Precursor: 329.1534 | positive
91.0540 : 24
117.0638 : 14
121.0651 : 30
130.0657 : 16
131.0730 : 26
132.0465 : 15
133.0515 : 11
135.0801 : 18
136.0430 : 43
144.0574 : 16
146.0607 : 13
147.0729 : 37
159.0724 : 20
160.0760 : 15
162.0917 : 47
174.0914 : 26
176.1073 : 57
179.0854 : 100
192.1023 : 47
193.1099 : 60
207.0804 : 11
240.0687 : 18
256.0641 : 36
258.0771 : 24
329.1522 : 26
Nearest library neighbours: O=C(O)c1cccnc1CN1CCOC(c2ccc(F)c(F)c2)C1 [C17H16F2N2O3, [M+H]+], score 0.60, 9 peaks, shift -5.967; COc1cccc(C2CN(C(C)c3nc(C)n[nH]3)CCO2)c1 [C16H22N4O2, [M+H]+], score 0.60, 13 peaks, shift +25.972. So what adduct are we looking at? [M+H]+. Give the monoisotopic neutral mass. 328.1457. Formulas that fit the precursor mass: C23H20O2 (-0.6 ppm), C15H24N2O4S (+1.4 ppm), C18H23F3S (-3.5 ppm), C19H16N6 (+7.6 ppm); 49 CHNOPSFCl formulas within 10 ppm. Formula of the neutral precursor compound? C15H24N2O4S. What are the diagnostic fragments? 91.0540 = benzyl/tropylium. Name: N,N-diethyl-2-(3-methoxyphenyl)morpholine-4-sulfonamide. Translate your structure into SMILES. CCN(CC)S(=O)(=O)N1CCOC(c2cccc(OC)c2)C1. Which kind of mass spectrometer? Bruker timsTOF Pro 2. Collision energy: 20/40/60 eV combined. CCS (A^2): 163.7.
